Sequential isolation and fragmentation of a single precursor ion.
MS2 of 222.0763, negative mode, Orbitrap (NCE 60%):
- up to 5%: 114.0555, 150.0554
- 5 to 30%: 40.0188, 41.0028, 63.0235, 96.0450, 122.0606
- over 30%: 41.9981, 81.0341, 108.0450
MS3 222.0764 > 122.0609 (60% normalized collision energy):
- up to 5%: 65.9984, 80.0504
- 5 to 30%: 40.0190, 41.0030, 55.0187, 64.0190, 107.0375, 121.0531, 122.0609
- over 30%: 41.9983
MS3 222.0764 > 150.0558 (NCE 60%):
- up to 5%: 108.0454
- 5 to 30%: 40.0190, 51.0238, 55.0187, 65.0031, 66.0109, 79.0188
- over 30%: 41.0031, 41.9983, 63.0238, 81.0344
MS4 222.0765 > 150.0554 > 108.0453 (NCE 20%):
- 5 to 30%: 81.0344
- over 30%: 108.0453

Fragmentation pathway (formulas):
C11H12NO4- -(C4H4O3)-> C7H8NO-
C11H12NO4- -(C3H4O2)-> C8H8NO2- -(C2H2O)-> C6H6NO-
Note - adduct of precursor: [M-H]-
Formula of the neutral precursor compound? C11H13NO4
Deduced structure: Cc1occc1C(=O)NC1(C(=O)O)CCC1
